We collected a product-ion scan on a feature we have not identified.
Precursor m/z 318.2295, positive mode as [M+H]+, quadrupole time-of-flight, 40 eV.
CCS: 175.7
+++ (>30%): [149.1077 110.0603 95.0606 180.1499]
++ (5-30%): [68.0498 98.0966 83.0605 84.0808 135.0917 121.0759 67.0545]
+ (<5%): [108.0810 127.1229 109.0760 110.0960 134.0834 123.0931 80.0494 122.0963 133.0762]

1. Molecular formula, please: C17H27N5O
2. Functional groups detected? secondary amine, tertiary amine, piperidine, pyrazole
3. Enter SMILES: Cc1noc(C)c1CNCC1CCCN(C)C1c1ccnn1C
